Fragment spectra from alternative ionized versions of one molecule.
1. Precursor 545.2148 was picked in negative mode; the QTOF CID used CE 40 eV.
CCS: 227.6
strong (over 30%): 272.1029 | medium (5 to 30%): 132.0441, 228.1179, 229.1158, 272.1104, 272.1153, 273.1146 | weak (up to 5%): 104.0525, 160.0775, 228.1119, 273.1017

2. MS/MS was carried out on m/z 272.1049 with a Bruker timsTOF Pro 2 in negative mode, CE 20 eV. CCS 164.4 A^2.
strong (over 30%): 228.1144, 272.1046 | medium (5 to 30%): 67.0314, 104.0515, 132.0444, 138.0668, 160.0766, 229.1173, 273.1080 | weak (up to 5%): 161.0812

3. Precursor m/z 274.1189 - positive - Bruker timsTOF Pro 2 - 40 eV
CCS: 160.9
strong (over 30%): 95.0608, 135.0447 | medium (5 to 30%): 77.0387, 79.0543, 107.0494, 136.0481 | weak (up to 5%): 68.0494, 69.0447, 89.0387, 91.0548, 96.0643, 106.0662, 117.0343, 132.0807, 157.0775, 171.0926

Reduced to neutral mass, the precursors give 273.1110 from 545.2148 as [2M-H]-, 273.1122 from 272.1049 as [M-H]-, 273.1116 from 274.1189 as [M+H]+.
formula	C14H15N3O3
fragments	from the [M-H]- precursor, 228.1144 C13H14N3O-; 160.0766 C10H10NO-; 138.0668 C6H8N3O-; 104.0515 C7H6N-; 67.0314 C3H3N2-
smiles	CC(C(=O)NCc1cccc(C(=O)O)c1)n1cccn1
name	3-{[2-(1H-pyrazol-1-yl)propanamido]methyl}benzoic acid
